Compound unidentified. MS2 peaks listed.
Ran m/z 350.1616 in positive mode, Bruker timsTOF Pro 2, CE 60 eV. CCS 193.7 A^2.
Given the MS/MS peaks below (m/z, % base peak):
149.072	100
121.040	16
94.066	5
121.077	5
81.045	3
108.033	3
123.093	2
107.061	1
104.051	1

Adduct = [M+H]+
Neutral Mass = 349.1539
Precursor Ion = C19H20N5O2+
Fragments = 149.072 C8H9N2O+, 121.077 C7H9N2+, 121.040 C6H5N2O+, 94.066 C6H8N+, 81.045 C4H5N2+
Formula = C19H19N5O2
Rdbe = 13
Groups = amide, benzene ring, pyrazole
Smiles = n12ncc(C(=O)Nc3cccc(-c4noc(C5CC5)n4)c3)c1CCCC2
